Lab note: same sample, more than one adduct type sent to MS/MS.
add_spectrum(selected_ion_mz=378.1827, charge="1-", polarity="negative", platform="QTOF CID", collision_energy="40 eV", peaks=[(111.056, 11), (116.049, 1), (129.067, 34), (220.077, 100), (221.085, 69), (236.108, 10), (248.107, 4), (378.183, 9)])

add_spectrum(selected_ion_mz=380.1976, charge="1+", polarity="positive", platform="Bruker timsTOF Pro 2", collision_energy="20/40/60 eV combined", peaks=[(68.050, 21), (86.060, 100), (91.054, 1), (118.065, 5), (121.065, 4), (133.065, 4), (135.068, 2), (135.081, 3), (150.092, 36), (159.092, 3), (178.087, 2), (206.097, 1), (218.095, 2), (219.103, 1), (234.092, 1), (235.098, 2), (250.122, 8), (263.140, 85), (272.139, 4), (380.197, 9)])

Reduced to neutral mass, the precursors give 379.1900 from 378.1827 as [M-H]-; 379.1903 from 380.1976 as [M+H]+.
FORMULA	C22H25N3O3
FRAGMENTS	from the [M-H]- precursor, 236.108 C16H14NO-; 221.085 C15H11NO-; 220.077 C15H10NO-; 129.067 C5H9N2O2-; 111.056 C5H7N2O-
NAME	4-hydroxy-N-[2-(1H-indol-3-yl)-2-(4-methoxyphenyl)ethyl]pyrrolidine-2-carboxamide
SMILES	COc1ccc(C(CNC(=O)C2CC(O)CN2)c2c[nH]c3ccccc23)cc1
